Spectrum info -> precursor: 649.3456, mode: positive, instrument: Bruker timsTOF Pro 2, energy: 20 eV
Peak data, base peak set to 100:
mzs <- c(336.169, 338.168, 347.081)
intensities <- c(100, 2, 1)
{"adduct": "[2M+Na]+", "formula": "C18H23N3O2", "fragments": "336.169 C18H23N3NaO2+"}
